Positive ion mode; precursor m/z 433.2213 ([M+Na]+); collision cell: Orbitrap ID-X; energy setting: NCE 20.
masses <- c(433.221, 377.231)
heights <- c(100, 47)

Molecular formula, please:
C23H30N4O3
Exercise: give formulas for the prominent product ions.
377.231 C21H30N4NaO+
For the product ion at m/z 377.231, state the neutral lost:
C2O2
